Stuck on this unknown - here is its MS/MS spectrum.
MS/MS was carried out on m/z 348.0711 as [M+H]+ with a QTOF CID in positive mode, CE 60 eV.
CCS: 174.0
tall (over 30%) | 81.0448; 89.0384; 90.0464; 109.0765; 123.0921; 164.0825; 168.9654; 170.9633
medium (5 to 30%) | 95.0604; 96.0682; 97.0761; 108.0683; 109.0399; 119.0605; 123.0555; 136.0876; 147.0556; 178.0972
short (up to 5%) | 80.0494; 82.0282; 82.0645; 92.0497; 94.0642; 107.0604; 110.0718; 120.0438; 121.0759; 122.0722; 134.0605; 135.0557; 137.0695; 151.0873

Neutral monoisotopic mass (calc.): 347.0633
Formula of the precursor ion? C16H19BrN3O+
What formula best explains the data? C16H18BrN3O
Structural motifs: amide; benzene ring; pyrazole; aryl bromide
2D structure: Cc1cc(C(=O)N(Cc2cccc(Br)c2)C2CC2)n(C)n1
So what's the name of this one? N-[(3-bromophenyl)methyl]-N-cyclopropyl-1,3-dimethyl-1H-pyrazole-5-carboxamide
